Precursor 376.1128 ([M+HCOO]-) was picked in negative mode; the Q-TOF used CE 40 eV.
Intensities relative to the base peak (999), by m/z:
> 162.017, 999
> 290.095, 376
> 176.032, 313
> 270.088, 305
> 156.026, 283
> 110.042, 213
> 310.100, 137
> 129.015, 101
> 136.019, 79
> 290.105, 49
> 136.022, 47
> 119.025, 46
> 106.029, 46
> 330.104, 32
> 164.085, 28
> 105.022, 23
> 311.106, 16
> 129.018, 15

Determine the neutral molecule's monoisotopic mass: 331.1144. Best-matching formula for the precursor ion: C15H17F3N3O5-. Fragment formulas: 290.095 C14H13FN3O3-, 176.032 C7H5F3NO-, 162.017 C6H3F3NO-. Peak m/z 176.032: C7H5F3NO-. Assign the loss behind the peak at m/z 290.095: CH4F2O2. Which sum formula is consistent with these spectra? C14H16F3N3O3. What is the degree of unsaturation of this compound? 7. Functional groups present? amide; pyridine; piperidine; trifluoromethyl. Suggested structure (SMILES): NC(=O)C1CCCN(C(=O)Cn2cc(C(F)(F)F)ccc2=O)C1.
